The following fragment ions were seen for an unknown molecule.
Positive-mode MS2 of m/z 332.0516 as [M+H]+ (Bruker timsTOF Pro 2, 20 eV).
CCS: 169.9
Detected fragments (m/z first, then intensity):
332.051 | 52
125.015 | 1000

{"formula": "C17H14ClNO2S", "groups": "benzene ring, aryl chloride", "smiles": "c1cc(Cl)ccc1CS(=O)Cc1cc(-c2ccccc2)on1", "name": "3-{[(4-chlorophenyl)methanesulfinyl]methyl}-5-phenyl-1,2-oxazole"}
